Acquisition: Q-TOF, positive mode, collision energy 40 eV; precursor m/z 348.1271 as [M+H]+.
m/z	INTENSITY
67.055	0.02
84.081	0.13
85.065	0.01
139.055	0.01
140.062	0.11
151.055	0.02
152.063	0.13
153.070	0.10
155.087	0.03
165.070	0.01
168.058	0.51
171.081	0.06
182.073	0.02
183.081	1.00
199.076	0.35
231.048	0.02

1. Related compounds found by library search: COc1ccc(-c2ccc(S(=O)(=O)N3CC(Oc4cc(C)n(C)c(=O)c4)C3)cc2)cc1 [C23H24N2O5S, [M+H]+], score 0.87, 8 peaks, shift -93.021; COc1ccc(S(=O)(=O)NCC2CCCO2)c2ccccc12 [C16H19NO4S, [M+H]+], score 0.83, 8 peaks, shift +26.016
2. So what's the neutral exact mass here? 347.1191
3. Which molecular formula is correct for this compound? C18H21NO4S
4. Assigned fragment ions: 183.081 C13H11O+; 168.058 C12H8O+; 84.081 C5H10N+
5. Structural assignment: c1cc(-c2ccc(S(=O)(=O)NCC3CCCO3)cc2)ccc1OC
6. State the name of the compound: 4'-methoxy-N-[(oxolan-2-yl)methyl]-[1,1'-biphenyl]-4-sulfonamide
